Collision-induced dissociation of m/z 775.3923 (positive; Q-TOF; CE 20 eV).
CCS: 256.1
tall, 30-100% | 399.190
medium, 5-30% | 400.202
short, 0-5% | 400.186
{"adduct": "[2M+Na]+", "formula": "C21H24N6O", "fragments": "399.190 C21H24N6NaO+"}
